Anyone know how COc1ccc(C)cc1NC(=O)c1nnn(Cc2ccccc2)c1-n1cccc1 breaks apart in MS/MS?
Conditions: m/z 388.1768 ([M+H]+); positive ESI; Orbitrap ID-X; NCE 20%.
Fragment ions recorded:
91.0539; 100,
223.0865; 27,
269.1151; 21,
388.1765; 19,
137.0833; 17,
228.1384; 14,
251.0929; 13,
255.1127; 13,
138.0911; 12,
195.0915; 11,
360.1703; 11,
197.1072; 11
